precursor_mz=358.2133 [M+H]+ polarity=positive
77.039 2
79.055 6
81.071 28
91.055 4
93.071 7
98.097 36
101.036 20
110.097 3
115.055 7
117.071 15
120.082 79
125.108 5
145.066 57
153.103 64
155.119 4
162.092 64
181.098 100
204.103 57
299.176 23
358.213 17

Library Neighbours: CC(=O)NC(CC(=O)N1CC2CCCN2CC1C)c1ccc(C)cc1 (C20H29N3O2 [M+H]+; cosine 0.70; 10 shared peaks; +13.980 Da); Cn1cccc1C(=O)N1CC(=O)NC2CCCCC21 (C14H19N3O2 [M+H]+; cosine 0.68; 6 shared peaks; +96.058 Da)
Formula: C20H27N3O3
Fragments: 181.098 C9H13N2O2+; 153.103 C8H13N2O+; 120.082 C8H10N+
Smiles: CC(=O)NC(CC(=O)N1CC(=O)NC2CCCCC21)c1ccc(C)cc1
Instrument: Bruker timsTOF Pro 2
Collision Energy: 20/40/60 eV combined
Ccs: 261.8
